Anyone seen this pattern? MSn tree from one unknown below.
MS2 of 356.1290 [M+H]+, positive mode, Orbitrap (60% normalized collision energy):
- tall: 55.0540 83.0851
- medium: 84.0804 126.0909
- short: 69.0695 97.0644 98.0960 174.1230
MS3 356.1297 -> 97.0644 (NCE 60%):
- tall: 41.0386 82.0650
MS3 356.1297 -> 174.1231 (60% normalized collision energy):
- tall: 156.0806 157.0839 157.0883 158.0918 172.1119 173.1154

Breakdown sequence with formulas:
C17H24Cl2N3O+ -(C11H15Cl2N3)-> C6H9O+
{"formula": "C17H23Cl2N3O", "smiles": "CC1CCN(C(=O)N2CCN(c3cc(Cl)ccc3Cl)CC2)CC1"}
